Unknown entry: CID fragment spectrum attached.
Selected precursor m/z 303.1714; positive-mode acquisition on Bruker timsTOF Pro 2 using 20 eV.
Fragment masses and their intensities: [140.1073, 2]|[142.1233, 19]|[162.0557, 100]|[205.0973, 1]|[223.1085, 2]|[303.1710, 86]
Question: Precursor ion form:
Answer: [M+H]+
Question: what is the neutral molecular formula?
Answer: C17H22N2O3
Question: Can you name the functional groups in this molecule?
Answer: tertiary amine, morpholine, furan
Question: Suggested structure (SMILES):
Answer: Cc1oc(-c2ccco2)nc1CN1CCOC2(CCCC2)C1
